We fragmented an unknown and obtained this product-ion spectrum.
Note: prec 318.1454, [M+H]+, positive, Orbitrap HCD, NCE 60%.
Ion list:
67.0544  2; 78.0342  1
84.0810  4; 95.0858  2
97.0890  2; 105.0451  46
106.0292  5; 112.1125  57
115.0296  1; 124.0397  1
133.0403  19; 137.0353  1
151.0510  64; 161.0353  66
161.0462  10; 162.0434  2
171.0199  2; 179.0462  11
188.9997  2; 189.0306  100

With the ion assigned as [M+H]+, the free molecule has mass 318.1454 - 1.0073 = 317.1381.
5 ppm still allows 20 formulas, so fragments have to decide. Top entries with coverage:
C9H19N9O2S -0.4 ppm, 80%
C8H21ClFN7O3 +0.9 ppm, 41%
C16H19N3O4 +1.8 ppm, 97%
C13H20FN3O5 -1.8 ppm, 46%
C11H20ClN7O2 +4.5 ppm, 75%
Fragment-based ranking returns C16H19N3O4; error = +1.8 ppm, RDBE = 9.
What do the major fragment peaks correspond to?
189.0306 C9H5N2O3+, loss of C7H15NO
161.0353 C8H5N2O2+, loss of C8H15NO2
133.0403 C7H5N2O+, loss of C9H15NO3
112.1125 C7H14N+, loss of C9H6N2O4
84.0810 C5H10N+, loss of C11H10N2O4
Spectrum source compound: CC(C)(O)C1CCCN1C(=O)c1ccc2[nH]c(=O)c(=O)[nH]c2c1, C16H19N3O4.
Isomeric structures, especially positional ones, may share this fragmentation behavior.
